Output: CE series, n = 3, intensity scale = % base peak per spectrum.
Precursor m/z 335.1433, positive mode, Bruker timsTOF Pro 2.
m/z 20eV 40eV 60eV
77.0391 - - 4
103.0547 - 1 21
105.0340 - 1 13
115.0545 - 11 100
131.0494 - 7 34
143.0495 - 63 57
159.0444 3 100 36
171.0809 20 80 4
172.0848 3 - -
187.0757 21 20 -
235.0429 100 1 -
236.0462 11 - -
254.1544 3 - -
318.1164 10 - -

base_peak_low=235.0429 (C12H11O3S+); base_peak_high=115.0545 (C9H7+)
adduct: [M+H]+
fragments: 318.1164 C17H20NO3S+; 235.0429 C12H11O3S+; 171.0809 C12H11O+; 143.0495 C10H7O+; 115.0545 C9H7+
formula: C17H22N2O3S
smiles: C1CC1C(N)CNS(=O)(=O)c1ccc(OCC)c2ccccc12
